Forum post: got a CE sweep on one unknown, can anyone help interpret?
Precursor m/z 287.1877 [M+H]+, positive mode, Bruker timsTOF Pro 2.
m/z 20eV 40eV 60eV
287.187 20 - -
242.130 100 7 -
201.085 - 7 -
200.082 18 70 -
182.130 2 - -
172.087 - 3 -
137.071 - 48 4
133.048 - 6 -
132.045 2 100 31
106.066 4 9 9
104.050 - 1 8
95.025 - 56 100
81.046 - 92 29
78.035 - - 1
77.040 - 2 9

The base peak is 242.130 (C14H16N3O+) when the collision energy is low and 95.025 (C4H3N2O+) when it is high.
fragments	242.130 C14H16N3O+; 200.082 C11H10N3O+; 137.071 C7H9N2O+; 132.045 C8H6NO+; 95.025 C4H3N2O+
formula	C16H22N4O
smiles	N(C(=O)c1ccn(C(C)C)n1)c1ccccc1CN(C)C
